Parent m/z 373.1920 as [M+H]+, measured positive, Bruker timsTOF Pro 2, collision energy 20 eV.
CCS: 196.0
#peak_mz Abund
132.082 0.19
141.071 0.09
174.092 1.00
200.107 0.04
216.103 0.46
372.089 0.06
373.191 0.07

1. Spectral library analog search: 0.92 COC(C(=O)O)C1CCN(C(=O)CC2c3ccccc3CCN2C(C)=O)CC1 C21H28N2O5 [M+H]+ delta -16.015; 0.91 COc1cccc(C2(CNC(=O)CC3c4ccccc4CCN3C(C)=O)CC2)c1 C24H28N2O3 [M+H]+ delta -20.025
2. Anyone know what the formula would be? C24H24N2O2
3. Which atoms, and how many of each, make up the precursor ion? C24H25N2O2+
4. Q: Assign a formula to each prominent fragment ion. 216.103 C13H14NO2+, 174.092 C11H12NO+, 132.082 C9H10N+
5. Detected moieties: amide, benzene ring
6. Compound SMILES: CC(=O)N1CCc2ccccc2C1CC(=O)NCc1ccc2ccccc2c1
7. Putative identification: 2-(2-acetyl-1,2,3,4-tetrahydroisoquinolin-1-yl)-N-[(naphthalen-2-yl)methyl]acetamide
